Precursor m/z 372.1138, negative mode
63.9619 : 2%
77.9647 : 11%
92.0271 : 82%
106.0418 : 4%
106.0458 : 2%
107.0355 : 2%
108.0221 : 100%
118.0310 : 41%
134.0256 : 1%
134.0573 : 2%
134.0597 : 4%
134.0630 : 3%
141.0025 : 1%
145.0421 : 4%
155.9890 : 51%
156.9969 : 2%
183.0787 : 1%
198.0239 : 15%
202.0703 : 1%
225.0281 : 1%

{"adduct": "[M-H]-", "formula": "C17H19N5O3S", "fragments": "198.0239 C8H8NO3S-, 92.0271 C4H2N3-, 77.9647 NO2S-", "rdbe": "11", "smiles": "CC(NS(=O)(=O)c1ccc(OCc2ccccc2)cc1)c1nnnn1C", "instrument": "Bruker timsTOF Pro 2", "collision_energy": "60 eV", "ccs": "191.7"}
